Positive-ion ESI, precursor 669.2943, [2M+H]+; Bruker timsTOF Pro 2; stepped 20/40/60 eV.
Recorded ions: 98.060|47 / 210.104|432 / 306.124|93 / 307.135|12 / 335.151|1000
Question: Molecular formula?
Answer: C19H18N4O2
Question: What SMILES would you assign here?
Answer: O=C1CCC(C(=O)Nc2ccc(-n3ncc4ccccc43)cc2)CN1
